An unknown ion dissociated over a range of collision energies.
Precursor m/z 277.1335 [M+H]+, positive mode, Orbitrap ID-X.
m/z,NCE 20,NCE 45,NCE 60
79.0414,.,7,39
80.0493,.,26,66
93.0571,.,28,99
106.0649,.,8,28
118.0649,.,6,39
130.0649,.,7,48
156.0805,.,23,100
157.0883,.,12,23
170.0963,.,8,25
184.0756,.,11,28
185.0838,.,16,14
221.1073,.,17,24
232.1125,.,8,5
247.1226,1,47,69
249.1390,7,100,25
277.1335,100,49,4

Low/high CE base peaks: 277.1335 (C18H17N2O+) / 156.0805 (C11H10N+).
FRAGMENTS: 249.1390 C17H17N2+; 247.1226 C17H15N2+; 221.1073 C15H13N2+; 185.0838 C12H11NO+; 184.0756 C12H10NO+; 170.0963 C12H12N+; 157.0883 C11H11N+; 156.0805 C11H10N+
FORMULA: C18H16N2O
CLASS: Organoheterocyclic compounds / Pyridines and derivatives
NAME: SC66
SMILES: C1(=Cc2ccncc2)CCCC(=Cc2ccncc2)C1=O
